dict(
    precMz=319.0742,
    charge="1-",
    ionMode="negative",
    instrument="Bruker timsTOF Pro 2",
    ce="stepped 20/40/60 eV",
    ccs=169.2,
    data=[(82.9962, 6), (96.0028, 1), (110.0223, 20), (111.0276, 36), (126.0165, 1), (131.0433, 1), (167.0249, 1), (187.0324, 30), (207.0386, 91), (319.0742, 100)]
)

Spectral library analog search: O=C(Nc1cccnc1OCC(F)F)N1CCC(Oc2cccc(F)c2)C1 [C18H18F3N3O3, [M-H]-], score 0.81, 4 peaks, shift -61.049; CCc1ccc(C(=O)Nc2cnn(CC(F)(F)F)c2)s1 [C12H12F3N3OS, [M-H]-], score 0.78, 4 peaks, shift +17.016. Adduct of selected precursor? [M-H]-. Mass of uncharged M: 320.0806. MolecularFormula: C13H15F3N2O2S. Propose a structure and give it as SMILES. s1ccc(CC)c1C(=O)NC1CCN(CC(F)(F)F)C1=O. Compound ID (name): 3-ethyl-N-[2-oxo-1-(2,2,2-trifluoroethyl)pyrrolidin-3-yl]thiophene-2-carboxamide.
